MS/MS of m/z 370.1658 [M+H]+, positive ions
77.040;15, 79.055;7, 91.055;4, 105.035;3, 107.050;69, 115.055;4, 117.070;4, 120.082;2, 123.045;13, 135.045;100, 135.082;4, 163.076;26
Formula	C21H23NO5
Precursor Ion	C21H24NO5+
Diagnostic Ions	107.050 = hydroxybenzyl; 105.035 = benzoyl; 91.055 = benzyl/tropylium; 77.040 = phenyl
Rdbe	11
Groups	carboxylic acid, amide, benzene ring
Smiles	CN(Cc1ccc(C(=O)O)cc1)C(=O)CCc1ccc2c(c1)OCCCO2
Instrument	Bruker timsTOF Pro 2
Collision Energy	60 eV
Ccs	191.9
